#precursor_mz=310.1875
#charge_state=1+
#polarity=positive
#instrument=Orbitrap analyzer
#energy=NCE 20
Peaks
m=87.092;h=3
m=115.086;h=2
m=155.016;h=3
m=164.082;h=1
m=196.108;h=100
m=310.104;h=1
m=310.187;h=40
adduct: [M+H]+
formula: C14H23N5O3
fragments: 196.108 C9H14N3O2+; 87.092 C4H11N2+
smiles: COCCn1nc(C)c(NC(=O)N2CCNC(=O)C2C)c1C
name: N-[1-(2-methoxyethyl)-3,5-dimethyl-1H-pyrazol-4-yl]-2-methyl-3-oxopiperazine-1-carboxamide
